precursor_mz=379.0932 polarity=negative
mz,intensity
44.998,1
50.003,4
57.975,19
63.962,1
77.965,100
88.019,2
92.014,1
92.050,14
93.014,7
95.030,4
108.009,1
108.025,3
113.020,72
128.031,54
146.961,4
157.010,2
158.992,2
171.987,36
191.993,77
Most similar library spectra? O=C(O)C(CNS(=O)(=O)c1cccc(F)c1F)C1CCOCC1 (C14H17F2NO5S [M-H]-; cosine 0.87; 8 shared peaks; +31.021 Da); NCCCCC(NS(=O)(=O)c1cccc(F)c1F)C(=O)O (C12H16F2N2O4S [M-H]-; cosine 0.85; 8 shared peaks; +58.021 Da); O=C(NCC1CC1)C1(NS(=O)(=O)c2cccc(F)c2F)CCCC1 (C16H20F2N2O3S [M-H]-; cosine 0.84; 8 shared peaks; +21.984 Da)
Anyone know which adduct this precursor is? [M-H]-
Which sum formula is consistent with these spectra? C18H18F2N2O3S
Ion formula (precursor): C18H17F2N2O3S-
Which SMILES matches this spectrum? O=C(Nc1ccccc1)C1CCN(S(=O)(=O)c2cccc(F)c2F)CC1
Instrument: Orbitrap ID-X
Energy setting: NCE 60%
